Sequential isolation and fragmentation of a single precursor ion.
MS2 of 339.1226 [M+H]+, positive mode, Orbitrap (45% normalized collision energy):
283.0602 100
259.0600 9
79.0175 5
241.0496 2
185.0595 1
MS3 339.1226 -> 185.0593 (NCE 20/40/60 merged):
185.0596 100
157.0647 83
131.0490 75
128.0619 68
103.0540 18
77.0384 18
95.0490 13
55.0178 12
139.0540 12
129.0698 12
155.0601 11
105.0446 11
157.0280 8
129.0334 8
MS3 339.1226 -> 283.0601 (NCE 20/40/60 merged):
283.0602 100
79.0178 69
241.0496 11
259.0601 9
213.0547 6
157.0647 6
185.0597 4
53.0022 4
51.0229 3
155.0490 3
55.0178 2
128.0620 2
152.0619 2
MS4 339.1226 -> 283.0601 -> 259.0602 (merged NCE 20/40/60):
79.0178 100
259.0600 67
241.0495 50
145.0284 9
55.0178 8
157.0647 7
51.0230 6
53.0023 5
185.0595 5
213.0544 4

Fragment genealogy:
C20H19O5+ -(C8H10O3)-> C12H9O2+
C20H19O5+ -(C4H8)-> C16H11O5+ -(C2)-> C14H11O5+
Q: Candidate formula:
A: C20H18O5
Q: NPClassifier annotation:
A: Shikimates and Phenylpropanoids / Isoflavonoids
Q: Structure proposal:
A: CC(C)=CCc1c(O)cc(O)c2c(=O)c(-c3ccc(O)cc3)coc12
Q: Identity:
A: Lupiwighteone
Q: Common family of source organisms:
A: Fabaceae
